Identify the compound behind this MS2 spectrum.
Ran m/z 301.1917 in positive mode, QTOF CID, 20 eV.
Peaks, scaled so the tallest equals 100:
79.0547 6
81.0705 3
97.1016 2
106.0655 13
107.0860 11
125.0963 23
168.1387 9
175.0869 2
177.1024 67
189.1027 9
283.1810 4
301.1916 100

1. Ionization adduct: [M+H]+
2. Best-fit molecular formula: C18H24N2O2
3. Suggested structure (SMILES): O=C1C(NC2CCCC3OCCC23)CCN1c1ccccc1
